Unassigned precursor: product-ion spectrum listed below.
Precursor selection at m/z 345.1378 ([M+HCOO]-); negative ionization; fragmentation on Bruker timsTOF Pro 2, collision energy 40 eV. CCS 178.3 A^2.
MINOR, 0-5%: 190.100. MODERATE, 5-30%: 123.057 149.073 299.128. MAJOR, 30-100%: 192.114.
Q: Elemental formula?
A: C13H18F2N4O2
Q: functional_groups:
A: methoxy, aniline nitrogen, urea, pyridine, piperazine
Q: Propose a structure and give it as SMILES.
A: COc1ccnc(N2CCN(C(=O)NCC(F)F)CC2)c1
